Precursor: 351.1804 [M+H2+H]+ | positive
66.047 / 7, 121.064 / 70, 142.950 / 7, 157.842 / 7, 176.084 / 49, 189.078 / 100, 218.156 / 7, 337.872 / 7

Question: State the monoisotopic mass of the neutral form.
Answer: 348.1586
Question: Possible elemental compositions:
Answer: C20H20N4O2 (-3.3 ppm), C18H19F3N4 (+3.7 ppm), C10H21FN10OS (-8.6 ppm), C14H22F2N4O4 (-9.9 ppm); 62 CHNOPSFCl formulas within 10 ppm
Question: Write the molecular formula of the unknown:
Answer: C20H20N4O2
Question: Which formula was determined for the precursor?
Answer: C20H23N4O2+
Question: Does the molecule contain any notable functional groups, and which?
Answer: amide; methoxy; benzene ring
Question: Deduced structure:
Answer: COc1ccc(C(NC(=O)c2cccc(-n3cncn3)c2)C2CC2)cc1
Question: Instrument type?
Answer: Bruker timsTOF Pro 2
Question: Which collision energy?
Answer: 40 eV
Question: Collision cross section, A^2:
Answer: 200.3
